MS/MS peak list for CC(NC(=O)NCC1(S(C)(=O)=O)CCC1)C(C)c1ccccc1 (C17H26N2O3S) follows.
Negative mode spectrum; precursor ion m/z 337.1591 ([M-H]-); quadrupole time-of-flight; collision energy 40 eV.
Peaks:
(78.987 100) CH3O2S-
(133.033 30) C5H9O2S-
(63.963 12) O2S-
(118.007 3)
Collision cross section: 184.8
